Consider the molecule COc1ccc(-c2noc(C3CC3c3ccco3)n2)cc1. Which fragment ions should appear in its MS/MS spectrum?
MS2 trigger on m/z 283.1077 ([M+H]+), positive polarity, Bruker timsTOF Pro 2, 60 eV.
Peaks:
m/z 77.0387|1000 [C6H5+] / 79.0546|335 [C6H7+] / 81.0334|29 [C5H5O+] / 92.0264|38 [C6H4O+] / 95.0134|104 / 117.0581|50 / 140.0621|41 / 143.0617|77 [C9H7N2+] / 166.0651|120 / 167.0724|165 / 168.0713|56 / 171.0560|102 [C10H7N2O+] / 172.0634|250 [C10H8N2O+] / 181.0774|30 [C12H9N2+] / 184.0636|52 [C11H8N2O+] / 193.0771|120 [C13H9N2+] / 194.0595|47 / 211.0857|33 [C13H11N2O+] / 221.0717|81 [C14H9N2O+] / 222.0819|58
Collision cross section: 163.1
